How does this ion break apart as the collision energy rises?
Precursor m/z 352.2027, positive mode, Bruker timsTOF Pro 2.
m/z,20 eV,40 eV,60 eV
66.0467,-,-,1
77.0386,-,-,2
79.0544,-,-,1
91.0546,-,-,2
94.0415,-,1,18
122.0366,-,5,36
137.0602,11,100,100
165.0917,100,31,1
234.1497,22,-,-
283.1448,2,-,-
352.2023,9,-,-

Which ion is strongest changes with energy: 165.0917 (C10H13O2+) at the low end, 137.0602 (C8H9O2+) at the high end.
adduct: [M+H]+
fragments: 234.1497 C14H20NO2+; 165.0917 C10H13O2+; 137.0602 C8H9O2+
formula: C21H25N3O2
smiles: [nH]1c(C2CCCN2Cc2ccc(OCC)c(OC)c2)nc2ccccc12
